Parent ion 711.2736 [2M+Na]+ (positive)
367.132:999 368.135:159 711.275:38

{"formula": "C16H20N6OS", "smiles": "CCc1nc(CCNC(=O)c2nc3nc(C)cc(C)n3n2)sc1C", "name": "N-[2-(4-ethyl-5-methyl-1,3-thiazol-2-yl)ethyl]-5,7-dimethyl-[1,2,4]triazolo[1,5-a]pyrimidine-2-carboxamide", "instrument": "Bruker timsTOF Pro 2", "collision_energy": "20/40/60 eV combined", "ccs": "279.1"}
